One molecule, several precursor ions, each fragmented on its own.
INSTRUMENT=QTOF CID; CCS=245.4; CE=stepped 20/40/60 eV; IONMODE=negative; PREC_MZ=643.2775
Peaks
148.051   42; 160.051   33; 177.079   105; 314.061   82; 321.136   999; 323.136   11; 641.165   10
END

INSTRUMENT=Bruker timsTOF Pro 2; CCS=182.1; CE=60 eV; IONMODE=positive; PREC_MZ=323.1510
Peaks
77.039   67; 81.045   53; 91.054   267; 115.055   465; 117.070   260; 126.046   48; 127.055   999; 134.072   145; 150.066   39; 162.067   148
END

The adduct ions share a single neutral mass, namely 322.1424 from 643.2775 as [2M-H]-; 322.1437 from 323.1510 as [M+H]+.
{"formula": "C18H18N4O2", "fragments": "from the [M+H]+ precursor, 162.067 C8H8N3O+, 127.055 C10H7+, 117.070 C9H9+, 115.055 C9H7+, 91.054 C7H7+", "name": "N-{2-[5-(furan-2-yl)-4H-1,2,4-triazol-3-yl]ethyl}-2-phenylcyclopropane-1-carboxamide", "smiles": "O=C(NCCc1nnc(-c2ccco2)[nH]1)C1CC1c1ccccc1"}
